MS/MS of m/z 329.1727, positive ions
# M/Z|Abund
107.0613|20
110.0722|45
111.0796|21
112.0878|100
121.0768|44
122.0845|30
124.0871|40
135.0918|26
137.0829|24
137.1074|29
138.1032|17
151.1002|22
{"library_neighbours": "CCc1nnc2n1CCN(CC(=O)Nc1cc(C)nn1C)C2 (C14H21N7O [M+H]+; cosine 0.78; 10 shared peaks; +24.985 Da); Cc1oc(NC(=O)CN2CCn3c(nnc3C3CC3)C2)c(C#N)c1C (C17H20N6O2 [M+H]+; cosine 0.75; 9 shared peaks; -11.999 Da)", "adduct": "[M+H]+", "formula": "C16H20N6O2", "groups": "amide, tertiary amine, nitrile, furan", "smiles": "C1CN(CC(=O)Nc2oc(C)c(C)c2C#N)Cc2nnc(CC)n21", "instrument": "Bruker timsTOF Pro 2", "collision_energy": "60 eV", "ccs": "174.1"}
